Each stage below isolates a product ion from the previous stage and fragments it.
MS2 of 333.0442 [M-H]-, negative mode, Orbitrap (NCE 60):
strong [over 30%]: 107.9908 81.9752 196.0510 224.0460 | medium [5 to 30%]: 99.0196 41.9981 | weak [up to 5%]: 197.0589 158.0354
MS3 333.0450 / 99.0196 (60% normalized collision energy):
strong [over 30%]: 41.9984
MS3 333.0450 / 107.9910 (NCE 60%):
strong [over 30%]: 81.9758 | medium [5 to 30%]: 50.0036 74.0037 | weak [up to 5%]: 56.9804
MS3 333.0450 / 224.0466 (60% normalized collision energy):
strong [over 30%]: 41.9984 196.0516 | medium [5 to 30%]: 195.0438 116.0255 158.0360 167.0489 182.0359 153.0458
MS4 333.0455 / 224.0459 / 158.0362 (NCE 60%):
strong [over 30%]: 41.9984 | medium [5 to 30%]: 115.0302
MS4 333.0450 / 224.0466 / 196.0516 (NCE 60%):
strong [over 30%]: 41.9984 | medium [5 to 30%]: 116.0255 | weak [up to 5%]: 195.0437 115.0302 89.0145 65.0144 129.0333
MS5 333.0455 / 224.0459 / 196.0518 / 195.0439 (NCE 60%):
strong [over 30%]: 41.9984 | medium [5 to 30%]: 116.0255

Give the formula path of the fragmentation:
C17H9N4O2S-, minus C12H7N3O2 gives C5H2NS-
C17H9N4O2S-, minus C5H3NS gives C12H6N3O2-, minus C4H2O gives C8H4N3O-
C17H9N4O2S-, minus C5H3NS gives C12H6N3O2-, minus CO gives C11H6N3O-, minus H gives C11H5N3O-
formula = C17H10N4O2S
smiles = n1c(-c2ccco2)[nH]c2cc(NC(=O)c3sccc3C#N)ccc12
